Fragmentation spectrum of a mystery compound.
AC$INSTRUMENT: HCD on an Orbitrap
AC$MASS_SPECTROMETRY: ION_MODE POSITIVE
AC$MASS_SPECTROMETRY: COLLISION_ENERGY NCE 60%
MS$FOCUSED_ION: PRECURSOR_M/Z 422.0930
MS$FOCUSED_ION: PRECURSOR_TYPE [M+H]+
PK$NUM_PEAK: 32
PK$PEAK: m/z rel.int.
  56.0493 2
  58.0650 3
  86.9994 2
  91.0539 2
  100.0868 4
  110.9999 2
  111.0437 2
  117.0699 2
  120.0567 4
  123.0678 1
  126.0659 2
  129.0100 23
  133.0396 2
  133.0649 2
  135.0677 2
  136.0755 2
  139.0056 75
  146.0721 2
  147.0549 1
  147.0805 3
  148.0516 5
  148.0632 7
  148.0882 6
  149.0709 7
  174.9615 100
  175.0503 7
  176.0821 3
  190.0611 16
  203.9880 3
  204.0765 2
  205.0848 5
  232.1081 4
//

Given [M+H]+, one obtains M = 422.0930 - 1.0073 = 421.0857 Da.
Mass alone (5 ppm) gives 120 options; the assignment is C19H20ClN3O4S, error -1.4 ppm, RDBE 11.
Given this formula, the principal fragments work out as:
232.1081 C12H14N3O2+, loss of C7H7ClO2S
175.0503 C9H7N2O2+, loss of C10H14ClNO2S
174.9615 C6H4ClO2S+, loss of C13H17N3O2
149.0709 C8H9N2O+, loss of C11H12ClNO3S
58.0650 C3H8N+, loss of C16H13ClN2O4S
Structural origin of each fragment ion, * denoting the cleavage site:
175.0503 *c1nc(-c2ccc(OC)cc2)no1
174.9615 *S(=O)(=O)c1ccc(Cl)cc1
58.0650 *N(*)C(C)C
Verdict: COc1ccc(-c2noc(CN(C(C)C)S(=O)(=O)c3ccc(Cl)cc3)n2)cc1 (formula C19H20ClN3O4S).
